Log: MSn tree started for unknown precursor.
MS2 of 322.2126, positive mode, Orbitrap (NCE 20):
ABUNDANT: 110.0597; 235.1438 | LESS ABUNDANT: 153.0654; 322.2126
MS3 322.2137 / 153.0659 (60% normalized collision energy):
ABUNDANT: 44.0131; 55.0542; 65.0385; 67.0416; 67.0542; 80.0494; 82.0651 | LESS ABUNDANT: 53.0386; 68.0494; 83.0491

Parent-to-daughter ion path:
C17H28N3O3+, minus C10H19NO gives C7H9N2O2+
ADDUCT	[M+H]+
FORMULA	C17H27N3O3
SMILES	O=C(NCC(c1ccco1)N1CCOCC1)NC1CCCCC1
